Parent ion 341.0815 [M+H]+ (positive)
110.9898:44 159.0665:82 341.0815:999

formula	C15H12N6O2S
precursor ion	C15H13N6O2S+
fragments	110.9898 C5H3OS+
smiles	Cn1nnc2ccc(-c3noc(CNC(=O)c4cccs4)n3)cc21
name	N-{[3-(1-methyl-1H-1,2,3-benzotriazol-6-yl)-1,2,4-oxadiazol-5-yl]methyl}thiophene-2-carboxamide
instrument	Orbitrap ID-X
collision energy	NCE 20
